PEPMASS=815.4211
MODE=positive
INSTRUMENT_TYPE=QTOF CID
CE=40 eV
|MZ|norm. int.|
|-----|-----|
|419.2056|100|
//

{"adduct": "[2M+Na]+", "formula": "C22H28N4O3", "precursor_ion": "C44H56N8NaO6+"}
